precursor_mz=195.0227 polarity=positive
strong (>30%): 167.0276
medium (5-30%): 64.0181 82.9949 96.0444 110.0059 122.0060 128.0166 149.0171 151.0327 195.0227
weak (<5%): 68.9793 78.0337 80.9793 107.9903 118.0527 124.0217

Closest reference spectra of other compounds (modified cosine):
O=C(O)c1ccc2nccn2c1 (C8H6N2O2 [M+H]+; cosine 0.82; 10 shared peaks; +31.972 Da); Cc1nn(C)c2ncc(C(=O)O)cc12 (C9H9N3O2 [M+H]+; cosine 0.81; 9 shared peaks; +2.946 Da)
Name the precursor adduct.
[M+H]+
What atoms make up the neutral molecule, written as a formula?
C8H6N2O2S
Write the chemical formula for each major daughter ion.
167.0276 C7H7N2OS+, 151.0327 C7H7N2S+, 149.0171 C7H5N2S+
Functional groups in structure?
carboxylic acid, pyridine
Top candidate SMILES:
Cc1nsc2ncc(C(=O)O)cc12
Instrument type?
Orbitrap ID-X
Which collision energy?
60% (normalized)
